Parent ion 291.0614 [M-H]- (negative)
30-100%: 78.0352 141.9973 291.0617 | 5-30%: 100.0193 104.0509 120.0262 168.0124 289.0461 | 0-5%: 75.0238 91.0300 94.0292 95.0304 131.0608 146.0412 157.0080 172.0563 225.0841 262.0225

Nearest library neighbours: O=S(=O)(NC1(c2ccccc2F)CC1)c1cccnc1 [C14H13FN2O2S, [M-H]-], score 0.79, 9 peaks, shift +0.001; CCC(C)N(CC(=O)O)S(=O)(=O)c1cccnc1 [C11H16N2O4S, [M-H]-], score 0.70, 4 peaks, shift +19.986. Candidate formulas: C8H19Cl2FN4S (-1.6 ppm), C14H13FN2O2S (+1.7 ppm), C15H14FO3P (+7.6 ppm), C11H17FN2O2S2 (-9.8 ppm); 56 CHNOPSFCl formulas within 10 ppm. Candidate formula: C14H13FN2O2S. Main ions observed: 168.0124 C7H6NO2S-; 141.9973 C5H4NO2S-; 120.0262 C7H3FN-; 104.0509 C7H6N-; 100.0193 C7H2N-; 95.0304 C6H4F-; 78.0352 C5H4N-. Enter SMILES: c1c(F)cccc1C1(NS(=O)(=O)c2cccnc2)CC1. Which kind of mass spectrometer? Bruker timsTOF Pro 2. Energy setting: stepped 20/40/60 eV. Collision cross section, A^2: 159.7.
